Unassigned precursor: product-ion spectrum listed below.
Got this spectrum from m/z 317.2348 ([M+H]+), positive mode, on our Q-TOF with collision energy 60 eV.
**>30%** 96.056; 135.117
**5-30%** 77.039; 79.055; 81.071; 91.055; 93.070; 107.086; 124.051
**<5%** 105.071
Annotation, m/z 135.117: C10H15+
Name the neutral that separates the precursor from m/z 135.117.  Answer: C8H14N4O
Suggest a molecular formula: C18H28N4O
Degrees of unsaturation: 7
Please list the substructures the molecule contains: amide
Compound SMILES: CCC(NC(=O)CCc1nnc[nH]1)C12CC3CC(CC(C3)C1)C2
